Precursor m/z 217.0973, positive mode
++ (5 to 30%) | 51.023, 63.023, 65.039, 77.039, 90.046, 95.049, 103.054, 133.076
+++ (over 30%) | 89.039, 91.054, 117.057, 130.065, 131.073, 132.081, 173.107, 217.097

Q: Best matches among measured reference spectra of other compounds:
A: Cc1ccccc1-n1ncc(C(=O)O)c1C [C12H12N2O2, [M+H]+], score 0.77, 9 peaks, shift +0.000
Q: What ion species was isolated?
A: [M+H]+
Q: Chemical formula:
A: C12H12N2O2
Q: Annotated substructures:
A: carboxylic acid; benzene ring; pyrazole
Q: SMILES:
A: Cc1cccc(-n2ncc(C(=O)O)c2C)c1
Q: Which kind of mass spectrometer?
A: Orbitrap ID-X, MSn scans merged into one pseudo-MS2
Q: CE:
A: stepped or merged NCE 20/40/45/60
